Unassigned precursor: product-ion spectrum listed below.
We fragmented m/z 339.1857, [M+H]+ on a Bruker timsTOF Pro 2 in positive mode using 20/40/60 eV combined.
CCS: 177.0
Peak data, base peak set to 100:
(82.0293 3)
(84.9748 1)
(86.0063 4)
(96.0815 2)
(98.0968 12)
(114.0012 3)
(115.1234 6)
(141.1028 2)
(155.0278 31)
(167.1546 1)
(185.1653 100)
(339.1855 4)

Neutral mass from [M+H]+: 339.1857 - 1.0073 = 338.1784 Da.
10 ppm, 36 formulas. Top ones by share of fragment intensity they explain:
C13H27FN4O3S -1.1 ppm, 81%
C16H26N4O2S +2.3 ppm, 100%
C14H31N2O3PS -2.6 ppm, 81%
C15H28ClFN2O3 +3.5 ppm, 93%
C14H28FN2O4P +4.0 ppm, 95%
Final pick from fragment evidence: C16H26N4O2S, at +2.3 ppm, RDBE 6.
Assign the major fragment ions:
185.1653 C10H21N2O+, loss of C6H6N2OS
155.0278 C6H7N2OS+, loss of C10H20N2O
115.1234 C6H15N2+, loss of C10H12N2O2S
98.0968 C6H12N+, loss of C10H15N3O2S
Annotation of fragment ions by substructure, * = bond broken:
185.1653 *N1CCCC(CNC(=O)CCC)C1
155.0278 *C(=O)c1c(C)nsc1NC
115.1234 *NCC1CCCN(*)C1
98.0968 *CC1CCCN(*)C1
Compound: CCCC(=O)NCC1CCCN(C(=O)c2c(C)nsc2NC)C1; Formula: C16H26N4O2S
